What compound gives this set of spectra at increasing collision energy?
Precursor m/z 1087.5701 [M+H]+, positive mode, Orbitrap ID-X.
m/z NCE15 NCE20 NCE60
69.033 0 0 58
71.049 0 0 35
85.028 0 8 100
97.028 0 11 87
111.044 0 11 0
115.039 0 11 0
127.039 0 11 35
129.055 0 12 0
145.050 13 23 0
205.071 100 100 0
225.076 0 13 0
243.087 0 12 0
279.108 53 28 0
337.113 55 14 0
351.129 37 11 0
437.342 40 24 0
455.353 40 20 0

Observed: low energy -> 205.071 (C8H13O6+) base peak; high energy -> 85.028 (C4H5O2+) base peak.
Formula	C54H86O22
Class	Lipids and lipid-like molecules > Prenol lipids > Terpene glycosides
Smiles	CC(=O)OC1C(O)COC(OC2C(C)OC(OC3C(OC4C(OC5CCC6(C)C(CCC7(C)C6CC=C6C8CC(C)(C)CCC8(C(=O)O)CCC67C)C5(C)CO)OC(CO)C(O)C4O)OCC(O)C3O)C(O)C2O)C1O
